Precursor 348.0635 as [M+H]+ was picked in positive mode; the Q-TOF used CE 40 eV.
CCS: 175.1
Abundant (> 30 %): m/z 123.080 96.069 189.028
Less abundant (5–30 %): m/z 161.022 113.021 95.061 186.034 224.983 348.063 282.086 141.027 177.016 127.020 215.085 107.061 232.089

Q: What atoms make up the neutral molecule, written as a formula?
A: C13H12F3N3O3S
Q: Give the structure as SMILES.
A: Cc1cc(C)nc(NS(=O)(=O)c2ccc(OC(F)F)c(F)c2)n1
